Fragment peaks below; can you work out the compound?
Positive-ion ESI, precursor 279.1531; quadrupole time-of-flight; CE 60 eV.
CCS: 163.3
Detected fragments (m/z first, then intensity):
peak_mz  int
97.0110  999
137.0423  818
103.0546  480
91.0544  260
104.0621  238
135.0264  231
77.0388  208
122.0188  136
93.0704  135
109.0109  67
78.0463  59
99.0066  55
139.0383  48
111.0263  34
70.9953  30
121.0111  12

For [M+H]+ the neutral molecule weighs 279.1531 - 1.0073 = 278.1458.
There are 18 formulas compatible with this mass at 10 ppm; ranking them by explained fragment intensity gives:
C15H22N2OS +1.9 ppm, 97%
C8H19FN8S +7.5 ppm, 78%
C20H19F -4.5 ppm, 36%
C15H22N2OS explains the most fragment signal, so it is taken as the formula (+1.9 ppm, 6 rings plus double bonds).
Fragment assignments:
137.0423 C8H9S+, loss of C7H14N2O
135.0264 C8H7S+, loss of C7H16N2O
122.0188 C7H6S+, loss of C8H17N2O
111.0263 C6H7S+, loss of C9H16N2O
109.0109 C6H5S+, loss of C9H18N2O
97.0110 C5H5S+, loss of C10H18N2O
What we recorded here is 3-(1-ethylcyclobutyl)-1-(4,5,6,7-tetrahydro-1-benzothiophen-4-yl)urea, with formula C15H22N2OS and SMILES CCC1(NC(=O)NC2CCCc3sccc32)CCC1.
